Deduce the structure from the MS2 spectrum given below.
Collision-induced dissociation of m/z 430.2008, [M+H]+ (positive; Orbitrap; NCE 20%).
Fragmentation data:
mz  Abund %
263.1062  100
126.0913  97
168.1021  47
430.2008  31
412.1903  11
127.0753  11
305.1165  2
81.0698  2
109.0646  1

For [M+H]+ the neutral molecule weighs 430.2008 - 1.0073 = 429.1935.
Taking C22H28ClN5O2 from the 60 candidates at 5 ppm (+0.9 ppm error, RDBE 11).
Sub-formulas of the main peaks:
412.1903 C22H27ClN5O+, loss of water (H2O)
263.1062 C13H16ClN4+, loss of C9H13NO2
168.1021 C9H14NO2+, loss of C13H15ClN4
126.0913 C7H12NO+, loss of C15H17ClN4O
Substructure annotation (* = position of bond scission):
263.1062 *Nc1cc(-c2cnn3c2CC(C)(C)C3)c(Cl)cn1
168.1021 *C(=O)C1CCCC(NC(C)=O)C1
Everything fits CC(=O)NC1CCCC(C(=O)Nc2cc(-c3cnn4c3CC(C)(C)C4)c(Cl)cn2)C1, a C22H28ClN5O2 molecule.
